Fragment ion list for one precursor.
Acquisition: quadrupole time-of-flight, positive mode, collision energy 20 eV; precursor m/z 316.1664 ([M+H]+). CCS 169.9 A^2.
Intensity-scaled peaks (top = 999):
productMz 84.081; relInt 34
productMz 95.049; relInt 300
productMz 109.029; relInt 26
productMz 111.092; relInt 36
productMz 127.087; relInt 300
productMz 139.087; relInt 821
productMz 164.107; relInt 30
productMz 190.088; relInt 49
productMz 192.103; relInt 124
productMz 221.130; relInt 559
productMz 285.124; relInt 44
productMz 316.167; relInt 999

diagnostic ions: 84.081 = tetrahydropyridinium (piperidine type)
formula: C17H21N3O3
smiles: CNC1CCCN(C(=O)c2ccc(Cn3ccccc3=O)o2)C1
